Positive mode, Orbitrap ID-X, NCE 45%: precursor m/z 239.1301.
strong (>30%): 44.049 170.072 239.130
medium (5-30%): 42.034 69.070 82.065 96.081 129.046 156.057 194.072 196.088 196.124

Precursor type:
[M+H]+
State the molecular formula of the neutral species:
C11H15FN4O
Tentative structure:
Cc1nc(N2CC3CNCC3C2)[nH]c(=O)c1F
